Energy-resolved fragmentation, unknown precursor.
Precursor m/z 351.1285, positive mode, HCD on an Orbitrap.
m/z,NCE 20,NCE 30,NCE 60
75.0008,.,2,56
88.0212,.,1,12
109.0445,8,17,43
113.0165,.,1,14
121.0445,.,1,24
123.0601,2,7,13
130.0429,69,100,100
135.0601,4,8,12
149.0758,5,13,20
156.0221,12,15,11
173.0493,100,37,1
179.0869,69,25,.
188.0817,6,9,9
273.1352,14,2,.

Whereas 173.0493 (C5H9N4OS+) is the most intense fragment under gentle conditions, 130.0429 (C4H8N3S+) prevails under harsh ones.
1. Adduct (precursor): [M+H]+
2. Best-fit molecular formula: C16H19FN4O2S
3. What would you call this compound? 3-(5-ethyl-1,3,4-thiadiazol-2-yl)-1-[4-(4-fluorophenyl)oxan-4-yl]urea
4. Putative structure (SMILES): c1(C2(NC(=O)Nc3nnc(CC)s3)CCOCC2)ccc(F)cc1
